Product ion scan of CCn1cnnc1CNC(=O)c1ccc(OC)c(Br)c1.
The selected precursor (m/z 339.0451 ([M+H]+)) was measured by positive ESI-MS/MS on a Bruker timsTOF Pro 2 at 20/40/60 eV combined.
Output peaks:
strong (>30%): 212.9554
medium (5-30%): 339.0457 184.9601 169.9361 154.9496 78.0467
weak (<5%): 110.0720
